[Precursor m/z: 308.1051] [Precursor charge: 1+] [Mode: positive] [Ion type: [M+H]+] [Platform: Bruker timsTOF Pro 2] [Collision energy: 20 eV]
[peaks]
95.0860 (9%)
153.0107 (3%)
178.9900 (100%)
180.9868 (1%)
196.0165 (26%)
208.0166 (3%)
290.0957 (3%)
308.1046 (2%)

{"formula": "C16H18ClNO3", "smiles": "O=C(NCCC1(CO)CCC1)c1ccc(Cl)c2occc12"}
